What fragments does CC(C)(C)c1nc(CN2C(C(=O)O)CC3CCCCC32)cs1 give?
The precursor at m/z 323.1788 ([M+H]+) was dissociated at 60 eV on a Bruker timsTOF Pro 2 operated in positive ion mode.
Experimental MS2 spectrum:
strong (>30%): 98.006 [C4H4NS+]
medium (5-30%): 70.996 112.022 154.070 [C8H12NS+]
weak (<5%): 85.011
CCS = 173.9
